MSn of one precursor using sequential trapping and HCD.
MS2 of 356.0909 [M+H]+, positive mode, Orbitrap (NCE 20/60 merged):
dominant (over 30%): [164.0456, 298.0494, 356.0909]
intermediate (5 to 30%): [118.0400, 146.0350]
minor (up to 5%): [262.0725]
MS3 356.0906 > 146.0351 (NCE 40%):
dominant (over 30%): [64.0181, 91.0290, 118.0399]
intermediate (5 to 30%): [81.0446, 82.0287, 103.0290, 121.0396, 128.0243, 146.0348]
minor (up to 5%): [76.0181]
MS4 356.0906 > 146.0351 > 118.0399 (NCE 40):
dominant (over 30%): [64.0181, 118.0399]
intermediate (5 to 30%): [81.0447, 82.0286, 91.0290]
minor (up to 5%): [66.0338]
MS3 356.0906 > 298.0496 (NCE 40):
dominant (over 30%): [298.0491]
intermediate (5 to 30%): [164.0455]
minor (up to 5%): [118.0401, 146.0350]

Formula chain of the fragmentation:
C17H15ClN5O2+ -(C3H6O)-> C14H9ClN5O+
Question: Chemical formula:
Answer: C17H14ClN5O2
Question: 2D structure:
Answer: O=c1c2cnc3nc(-c4ccc(Cl)cc4)nn3c2ccn1CCCO
